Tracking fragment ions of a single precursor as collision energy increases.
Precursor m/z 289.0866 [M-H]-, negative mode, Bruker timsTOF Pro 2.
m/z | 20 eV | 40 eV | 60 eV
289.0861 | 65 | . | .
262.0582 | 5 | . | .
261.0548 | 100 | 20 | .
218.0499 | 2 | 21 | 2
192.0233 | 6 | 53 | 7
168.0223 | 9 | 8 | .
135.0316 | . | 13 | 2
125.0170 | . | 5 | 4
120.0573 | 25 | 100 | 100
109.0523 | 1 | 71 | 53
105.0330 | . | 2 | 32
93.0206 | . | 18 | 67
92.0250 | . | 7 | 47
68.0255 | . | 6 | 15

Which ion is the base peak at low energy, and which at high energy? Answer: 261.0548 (C12H10ClN4O-) and 120.0573 (C6H6N3-), respectively.
Fragments: 261.0548 C12H10ClN4O-; 192.0233 C10H7ClNO-; 135.0316 C5H3N4O-; 120.0573 C6H6N3-; 109.0523 C4H5N4-; 105.0330 C7H5O-; 93.0206 C3HN4-; 92.0250 C4H2N3-
Formula: C14H15ClN4O
Smiles: Cc1cc(Cl)ccc1C(=O)NC1(c2nnc[nH]2)CCC1
